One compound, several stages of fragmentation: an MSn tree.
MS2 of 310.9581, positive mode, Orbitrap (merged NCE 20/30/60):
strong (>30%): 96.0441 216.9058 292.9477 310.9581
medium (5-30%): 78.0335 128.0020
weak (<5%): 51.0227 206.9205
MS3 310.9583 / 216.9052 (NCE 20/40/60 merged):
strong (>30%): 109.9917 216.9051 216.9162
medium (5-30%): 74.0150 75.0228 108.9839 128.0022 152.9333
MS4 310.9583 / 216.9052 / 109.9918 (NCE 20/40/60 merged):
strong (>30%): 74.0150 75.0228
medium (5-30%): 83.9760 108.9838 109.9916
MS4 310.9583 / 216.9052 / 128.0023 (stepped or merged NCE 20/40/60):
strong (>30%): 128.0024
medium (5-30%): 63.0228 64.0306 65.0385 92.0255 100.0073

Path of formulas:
C12H9BrClN2O+, minus C5H6N2 gives C7H3BrClO+, minus CBrO gives C6H3Cl+
ADDUCT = [M+H]+
FORMULA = C12H8BrClN2O
SMILES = O=C(Nc1ccccn1)c1cc(Br)ccc1Cl
